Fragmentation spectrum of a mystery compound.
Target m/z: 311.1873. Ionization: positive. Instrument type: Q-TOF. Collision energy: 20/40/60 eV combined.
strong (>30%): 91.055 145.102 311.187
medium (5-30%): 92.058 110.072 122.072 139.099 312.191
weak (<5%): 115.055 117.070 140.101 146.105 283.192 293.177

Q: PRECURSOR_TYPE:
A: [M+H]+
Q: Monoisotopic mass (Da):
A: 310.1794
Q: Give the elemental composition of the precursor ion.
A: C18H23N4O+
Q: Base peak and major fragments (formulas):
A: 293.177 C18H21N4+, 145.102 C11H13+, 139.099 C6H11N4+, 122.072 C6H8N3+, 110.072 C5H8N3+, 91.055 C7H7+
Q: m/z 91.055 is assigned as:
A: C7H7+
Q: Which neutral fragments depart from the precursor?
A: H2O (water) to 293.177
Q: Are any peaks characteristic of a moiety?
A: 91.055 = benzyl/tropylium
Q: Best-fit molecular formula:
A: C18H22N4O
Q: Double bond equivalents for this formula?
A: 10
Q: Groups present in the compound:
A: amide, benzene ring
Q: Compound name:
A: 1-benzyl-N-[(4-cyclopropyl-4H-1,2,4-triazol-3-yl)methyl]cyclobutane-1-carboxamide
Q: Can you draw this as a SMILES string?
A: O=C(NCc1nncn1C1CC1)C1(Cc2ccccc2)CCC1
